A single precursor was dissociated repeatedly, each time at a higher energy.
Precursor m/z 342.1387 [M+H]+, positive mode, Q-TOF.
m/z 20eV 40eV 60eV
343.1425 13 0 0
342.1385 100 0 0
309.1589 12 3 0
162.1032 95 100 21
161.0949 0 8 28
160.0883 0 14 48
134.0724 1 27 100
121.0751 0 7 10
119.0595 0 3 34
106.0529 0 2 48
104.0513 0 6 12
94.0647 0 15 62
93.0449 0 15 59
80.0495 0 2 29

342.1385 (C17H20N5OS+) rules the low-energy spectrum, and 134.0724 (C7H8N3+) rules the high-energy one.
Which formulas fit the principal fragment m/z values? 162.1032 C9H12N3+; 160.0883 C9H10N3+; 134.0724 C7H8N3+; 119.0595 C7H7N2+; 106.0529 C6H6N2+; 93.0449 C5H5N2+. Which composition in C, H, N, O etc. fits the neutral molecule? C17H19N5OS. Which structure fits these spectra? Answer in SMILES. C1(n2c(CSc3nc4ccc(OC)cc4[nH]3)nnc2C2CC2)CC1.
